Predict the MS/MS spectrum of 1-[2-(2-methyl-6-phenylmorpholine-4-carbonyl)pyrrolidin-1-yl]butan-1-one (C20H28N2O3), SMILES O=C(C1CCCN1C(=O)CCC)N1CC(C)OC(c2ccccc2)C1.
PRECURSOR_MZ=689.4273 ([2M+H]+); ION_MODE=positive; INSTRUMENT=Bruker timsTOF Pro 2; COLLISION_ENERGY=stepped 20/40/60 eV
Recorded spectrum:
mz,intensity,formula
70.065,26,C4H8N+
140.105,57,C8H14NO+
168.102,89,C9H14NO2+
345.218,100,C20H29N2O3+
CCS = 272.9
